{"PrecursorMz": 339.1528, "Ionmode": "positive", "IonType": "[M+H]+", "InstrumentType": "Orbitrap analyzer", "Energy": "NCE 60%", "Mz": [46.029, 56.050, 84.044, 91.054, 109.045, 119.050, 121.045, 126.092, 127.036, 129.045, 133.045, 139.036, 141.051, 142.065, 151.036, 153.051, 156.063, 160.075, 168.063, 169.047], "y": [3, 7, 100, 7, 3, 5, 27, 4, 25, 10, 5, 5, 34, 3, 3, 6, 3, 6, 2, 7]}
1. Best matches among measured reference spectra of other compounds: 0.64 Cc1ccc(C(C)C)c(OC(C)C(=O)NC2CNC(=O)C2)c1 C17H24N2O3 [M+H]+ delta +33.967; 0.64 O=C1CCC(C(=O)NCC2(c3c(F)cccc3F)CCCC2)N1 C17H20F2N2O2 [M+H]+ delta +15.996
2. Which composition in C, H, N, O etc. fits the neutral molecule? C17H20F2N2O3
3. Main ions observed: 169.047 C9H7F2O+; 153.051 C9H7F2+; 141.051 C8H7F2+; 139.036 C8H5F2+; 127.036 C7H5F2+; 121.045 C8H6F+; 84.044 C4H6NO+; 56.050 C3H6N+
4. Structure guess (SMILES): CC(C)N1C(=O)CCC1C(=O)NC1(c2c(F)cccc2F)COC1
